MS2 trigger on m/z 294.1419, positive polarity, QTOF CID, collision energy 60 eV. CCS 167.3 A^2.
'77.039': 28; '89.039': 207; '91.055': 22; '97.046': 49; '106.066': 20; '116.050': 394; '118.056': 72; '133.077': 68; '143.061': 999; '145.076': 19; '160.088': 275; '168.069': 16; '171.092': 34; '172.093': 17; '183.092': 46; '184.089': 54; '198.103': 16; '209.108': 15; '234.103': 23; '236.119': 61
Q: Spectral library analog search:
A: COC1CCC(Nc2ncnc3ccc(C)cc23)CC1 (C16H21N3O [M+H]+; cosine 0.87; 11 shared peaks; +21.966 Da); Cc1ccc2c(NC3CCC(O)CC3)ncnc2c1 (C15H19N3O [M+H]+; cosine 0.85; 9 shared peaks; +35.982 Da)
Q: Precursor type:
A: [M+H]+
Q: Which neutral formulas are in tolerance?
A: C10H23N5OS2 (+0.8 ppm), C15H17F2N3O (+2.2 ppm), C18H16FN3 (+6.1 ppm), C10H20FN5O2S (+8.4 ppm), C12H21F2N3OS (-9.3 ppm); 20 CHNOPSFCl formulas within 10 ppm
Q: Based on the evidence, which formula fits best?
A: C15H17F2N3O
Q: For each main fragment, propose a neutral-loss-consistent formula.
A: 236.119 C15H14N3+; 116.050 C5H7FNO+; 89.039 C4H6FO+
Q: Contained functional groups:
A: alcohol, benzene ring, pyrimidine
Q: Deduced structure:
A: Cc1ccc2ncnc(NC3CCCC(F)(F)C3O)c2c1
Q: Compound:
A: rac-(1R,6S)-2,2-difluoro-6-[(6-methylquinazolin-4-yl)amino]cyclohexan-1-ol
